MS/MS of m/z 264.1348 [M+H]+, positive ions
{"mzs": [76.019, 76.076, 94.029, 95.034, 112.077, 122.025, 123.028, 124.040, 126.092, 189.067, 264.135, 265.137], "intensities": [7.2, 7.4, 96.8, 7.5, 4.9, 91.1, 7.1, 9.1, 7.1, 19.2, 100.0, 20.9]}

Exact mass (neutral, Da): 263.1270. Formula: C13H17N3O3. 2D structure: CN1CCOC2CN(C(=O)c3cncc(O)c3)CC21. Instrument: Bruker timsTOF Pro 2. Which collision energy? 20/40/60 eV combined. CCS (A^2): 159.0.
